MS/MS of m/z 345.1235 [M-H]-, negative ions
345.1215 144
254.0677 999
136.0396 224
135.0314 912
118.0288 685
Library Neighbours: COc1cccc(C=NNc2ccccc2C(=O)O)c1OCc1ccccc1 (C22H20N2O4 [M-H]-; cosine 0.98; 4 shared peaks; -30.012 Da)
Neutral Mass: 346.1317
Formula: C21H18N2O3
Fragments: 254.0677 C14H10N2O3-; 135.0314 C7H5NO2-; 118.0288 C7H4NO-
Groups: carboxylic acid; aniline nitrogen; benzene ring
Smiles: c1ccc(C(=O)O)c(NN=Cc2ccccc2OCc2ccccc2)c1
Instrument: Orbitrap ID-X
Collision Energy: NCE 20%
